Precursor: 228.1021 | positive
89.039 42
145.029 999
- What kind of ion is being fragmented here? [M+H-CH3OH]+
- Write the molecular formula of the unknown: C15H17NO3
- Structure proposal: COC1CCCN(C(=O)c2cc3ccccc3o2)C1
- Instrument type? Bruker timsTOF Pro 2
- Which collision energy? 40 eV
- Collision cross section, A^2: 147.8
